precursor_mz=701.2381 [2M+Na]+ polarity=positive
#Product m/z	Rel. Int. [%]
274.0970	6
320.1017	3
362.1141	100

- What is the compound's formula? C15H18FN3O5
- Structure, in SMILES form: O1CCN(C(=O)c2cncc(F)c2)CC1CN(CC(=O)O)C(C)=O
- Which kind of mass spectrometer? Bruker timsTOF Pro 2
- Energy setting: 20/40/60 eV combined
- CCS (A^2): 246.5
